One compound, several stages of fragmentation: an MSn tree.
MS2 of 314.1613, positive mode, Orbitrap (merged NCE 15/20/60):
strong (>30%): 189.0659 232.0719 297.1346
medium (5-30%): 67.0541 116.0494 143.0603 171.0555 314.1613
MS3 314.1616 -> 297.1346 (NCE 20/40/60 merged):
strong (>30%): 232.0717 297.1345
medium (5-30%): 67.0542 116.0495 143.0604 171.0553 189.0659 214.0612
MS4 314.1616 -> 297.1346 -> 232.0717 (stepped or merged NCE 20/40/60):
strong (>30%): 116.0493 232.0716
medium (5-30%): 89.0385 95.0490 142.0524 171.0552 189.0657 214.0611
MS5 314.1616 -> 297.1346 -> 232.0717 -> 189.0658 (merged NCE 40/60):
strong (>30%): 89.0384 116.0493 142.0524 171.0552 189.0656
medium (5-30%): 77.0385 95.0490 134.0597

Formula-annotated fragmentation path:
C16H20N5O2+ -(H3N)-> C16H17N4O2+
adduct: [M+H]+
formula: C16H19N5O2
smiles: NC(=O)c1cc(C(=O)NCC(N)C2CC2)nn1-c1ccccc1
